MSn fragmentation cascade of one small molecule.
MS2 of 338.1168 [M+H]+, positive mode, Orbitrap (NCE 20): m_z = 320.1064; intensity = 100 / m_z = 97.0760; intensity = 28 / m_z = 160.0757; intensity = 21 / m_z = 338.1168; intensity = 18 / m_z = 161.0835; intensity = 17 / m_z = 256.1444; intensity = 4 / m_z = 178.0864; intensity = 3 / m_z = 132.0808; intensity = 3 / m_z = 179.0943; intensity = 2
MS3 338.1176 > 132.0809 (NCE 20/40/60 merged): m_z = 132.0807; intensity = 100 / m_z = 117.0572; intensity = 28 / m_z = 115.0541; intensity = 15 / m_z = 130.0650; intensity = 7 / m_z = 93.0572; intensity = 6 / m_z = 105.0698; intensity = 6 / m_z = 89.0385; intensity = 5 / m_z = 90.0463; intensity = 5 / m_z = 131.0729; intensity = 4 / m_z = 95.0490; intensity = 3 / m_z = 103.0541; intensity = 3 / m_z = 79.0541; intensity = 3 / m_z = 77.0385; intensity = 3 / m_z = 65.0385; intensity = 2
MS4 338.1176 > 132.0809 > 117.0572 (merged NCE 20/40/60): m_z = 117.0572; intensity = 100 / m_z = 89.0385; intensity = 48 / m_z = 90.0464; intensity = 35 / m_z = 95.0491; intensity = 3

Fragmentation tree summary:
C15H20N3O4S+ -(C6H10N2O4S)-> C9H10N+ -(CH3)-> C8H7N+
{"formula": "C15H19N3O4S", "smiles": "Cc1cnn(C)c1S(=O)(=O)Nc1ccc(CCCC(=O)O)cc1"}
